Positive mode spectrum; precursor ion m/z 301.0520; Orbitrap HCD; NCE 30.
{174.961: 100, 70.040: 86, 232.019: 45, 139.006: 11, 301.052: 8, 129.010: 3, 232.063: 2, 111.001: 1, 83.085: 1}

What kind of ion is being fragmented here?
[M+H]+
Give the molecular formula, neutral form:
C11H13ClN4O2S
MS2 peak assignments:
232.019 C9H11ClNO2S+, 174.961 C6H4ClO2S+, 70.040 C2H4N3+
Functional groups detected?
sulfonamide; benzene ring; aryl chloride
Top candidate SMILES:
CC(CNS(=O)(=O)c1ccc(Cl)cc1)n1cncn1
